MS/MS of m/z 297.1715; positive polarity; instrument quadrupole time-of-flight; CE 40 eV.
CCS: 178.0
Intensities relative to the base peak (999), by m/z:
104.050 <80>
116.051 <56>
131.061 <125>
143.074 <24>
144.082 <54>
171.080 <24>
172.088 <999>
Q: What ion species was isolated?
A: [M+H]+
Q: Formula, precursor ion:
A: C17H21N4O+
Q: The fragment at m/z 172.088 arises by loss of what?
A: C7H11NO
Q: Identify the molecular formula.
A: C17H20N4O
Q: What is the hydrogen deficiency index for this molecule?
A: 10
Q: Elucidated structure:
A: Cc1nc(-c2cccc(CNC(=O)C3CC3C3CC3)c2)n[nH]1
